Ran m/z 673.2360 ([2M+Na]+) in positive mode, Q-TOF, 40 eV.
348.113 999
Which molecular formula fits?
C15H17F2N3O3
Calculated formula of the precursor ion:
C30H34F4N6NaO6+
Note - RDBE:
8
